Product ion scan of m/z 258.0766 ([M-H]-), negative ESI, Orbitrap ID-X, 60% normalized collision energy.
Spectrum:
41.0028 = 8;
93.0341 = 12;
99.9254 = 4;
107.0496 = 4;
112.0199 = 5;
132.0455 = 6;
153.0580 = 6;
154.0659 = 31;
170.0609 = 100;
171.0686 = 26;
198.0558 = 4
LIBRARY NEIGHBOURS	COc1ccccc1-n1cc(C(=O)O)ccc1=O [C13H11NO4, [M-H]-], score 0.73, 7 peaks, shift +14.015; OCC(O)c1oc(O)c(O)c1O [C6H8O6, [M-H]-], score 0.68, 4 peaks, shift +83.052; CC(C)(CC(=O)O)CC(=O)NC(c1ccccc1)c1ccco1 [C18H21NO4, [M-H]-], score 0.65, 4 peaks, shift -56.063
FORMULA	C14H13NO4
PRECURSOR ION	C14H12NO4-
SMILES	COc1ccc(C)cc1-n1cc(C(=O)O)ccc1=O
